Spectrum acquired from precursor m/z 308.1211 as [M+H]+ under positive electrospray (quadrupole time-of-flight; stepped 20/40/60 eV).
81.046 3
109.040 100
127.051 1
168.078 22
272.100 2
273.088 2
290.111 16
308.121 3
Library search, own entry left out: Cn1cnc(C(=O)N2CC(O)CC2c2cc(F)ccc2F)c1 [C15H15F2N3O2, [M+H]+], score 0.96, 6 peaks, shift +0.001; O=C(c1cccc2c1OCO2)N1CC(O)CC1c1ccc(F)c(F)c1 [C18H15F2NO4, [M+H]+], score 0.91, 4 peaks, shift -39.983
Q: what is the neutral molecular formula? C15H15F2N3O2
What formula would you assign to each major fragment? 290.111 C15H14F2N3O+; 168.078 C7H10N3O2+
Groups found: amide, alcohol, benzene ring, pyrrolidine, imidazole, aryl fluoride
Annotated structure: C1(c2ccc(F)c(F)c2)CC(O)CN1C(=O)c1cn(C)cn1
